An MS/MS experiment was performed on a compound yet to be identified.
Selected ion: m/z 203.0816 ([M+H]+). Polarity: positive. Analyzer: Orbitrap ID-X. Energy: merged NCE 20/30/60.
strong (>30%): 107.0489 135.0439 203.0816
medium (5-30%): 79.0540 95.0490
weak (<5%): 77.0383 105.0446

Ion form [M+H]+; neutral M computed as 203.0816 - 1.0073 = 202.0743.
At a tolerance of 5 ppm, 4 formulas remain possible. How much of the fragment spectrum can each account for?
C11H10N2O2 +0.5 ppm, 100%
C8H14ClF3 +3.5 ppm, 0%
C6H13F3N2S -4.1 ppm, 0%
C6H11ClN6 +4.7 ppm, 5%
C11H10N2O2 explains m/z 95.0490 as C6H7O+, a fragment for which C6H11ClN6 has no subformula.
Preferred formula C11H10N2O2 -- +0.5 ppm, RDBE 8, strongest fragment support.
Main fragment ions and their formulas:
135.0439 C8H7O2+, loss of C3H4N2
107.0489 C7H7O+, loss of C4H4N2O
95.0490 C6H7O+, loss of C5H4N2O
79.0540 C6H7+, loss of C5H4N2O2
77.0383 C6H5+, loss of C5H6N2O2; phenyl
Answer: C11H10N2O2, c1cc(Cn2ccnc2)ccc1C(=O)O
